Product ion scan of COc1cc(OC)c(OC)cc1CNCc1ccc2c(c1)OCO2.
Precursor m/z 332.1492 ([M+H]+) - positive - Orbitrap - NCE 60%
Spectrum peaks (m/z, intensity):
(78.046, 0.09) = C6H6+, (91.054, 0.09) = C7H7+, (107.049, 0.08) = C7H7O+, (108.057, 0.11) = C7H8O+, (121.028, 0.11) = C7H5O2+, (136.052, 0.48) = C8H8O2+, (151.075, 1.00) = C9H11O2+, (181.086, 0.31) = C10H13O3+
